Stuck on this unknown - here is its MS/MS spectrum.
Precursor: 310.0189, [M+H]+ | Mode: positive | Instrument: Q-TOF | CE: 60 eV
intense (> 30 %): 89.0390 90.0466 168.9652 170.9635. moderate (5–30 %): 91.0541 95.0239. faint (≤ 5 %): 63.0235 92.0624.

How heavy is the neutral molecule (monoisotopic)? 309.0113. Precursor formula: C12H13BrN3O2+. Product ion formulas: 168.9652 C7H6Br+, 95.0239 C4H3N2O+, 92.0624 C7H8+, 91.0541 C7H7+, 90.0466 C7H6+, 89.0390 C7H5+. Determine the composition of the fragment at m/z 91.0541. C7H7+. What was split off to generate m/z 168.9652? C5H7N3O2. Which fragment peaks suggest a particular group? 91.0541 = benzyl/tropylium. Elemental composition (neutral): C12H12BrN3O2. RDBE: 8. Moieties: amide; methoxy; benzene ring; pyrazole; aryl bromide. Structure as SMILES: COc1ccc(Br)cc1CNC(=O)c1cc[nH]n1.
